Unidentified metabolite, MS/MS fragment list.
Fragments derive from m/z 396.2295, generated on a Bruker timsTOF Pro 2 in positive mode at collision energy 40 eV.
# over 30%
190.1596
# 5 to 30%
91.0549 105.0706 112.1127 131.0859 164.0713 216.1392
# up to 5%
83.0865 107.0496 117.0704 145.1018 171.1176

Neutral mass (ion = [M+H]+): 396.2295 - 1.0073 = 395.2222 Da.
There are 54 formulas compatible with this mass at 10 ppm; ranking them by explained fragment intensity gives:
C20H30FN3O4 +0.5 ppm, 98%
C21H34NO4P -0.8 ppm, 98%
C22H34ClNO3 -1.3 ppm, 98%
C23H29N3O3 +3.4 ppm, 98%
Candidate C23H29N3O3 preferred (+3.4 ppm, RDBE 11); candidates such as C20H30FN3O4 achieve the same coverage only with more heteroatom kinds.
Consistent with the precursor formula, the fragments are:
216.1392 C14H18NO+, loss of C9H12N2O2
190.1596 C13H20N+, loss of C10H10N2O3
164.0713 C9H10NO2+, loss of C14H20N2O
145.1018 C11H13+, loss of C12H17N3O3
131.0859 C10H11+, loss of C13H19N3O3
117.0704 C9H9+, loss of C14H21N3O3
112.1127 C7H14N+, loss of C16H16N2O3
105.0706 C8H9+, loss of C15H21N3O3
91.0549 C7H7+, loss of C16H23N3O3; benzyl/tropylium
Cleaved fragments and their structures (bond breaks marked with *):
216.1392 *C(=O)N1CCCC(C)(c2ccccc2)CC1
190.1596 *N1CCCC(C)(c2ccccc2)CC1
164.0713 *Cc1cccc(OCC(N)=O)c1
112.1127 *N1CCCC(*)(C)CC1
Solution: N-{[3-(carbamoylmethoxy)phenyl]methyl}-4-methyl-4-phenylazepane-1-carboxamide (C23H29N3O3), SMILES CC1(c2ccccc2)CCCN(C(=O)NCc2cccc(OCC(N)=O)c2)CC1.
